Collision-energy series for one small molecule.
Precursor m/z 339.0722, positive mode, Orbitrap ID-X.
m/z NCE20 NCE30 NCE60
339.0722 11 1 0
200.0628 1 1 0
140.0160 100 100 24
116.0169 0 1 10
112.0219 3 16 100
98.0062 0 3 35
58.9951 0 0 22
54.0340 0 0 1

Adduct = [M+H]+
Fragments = 112.0219 C5H6NS+, 98.0062 C4H4NS+
Formula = C14H12F2N4O2S
Smiles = FC(F)COc1ncccc1-c1noc(CCc2nccs2)n1
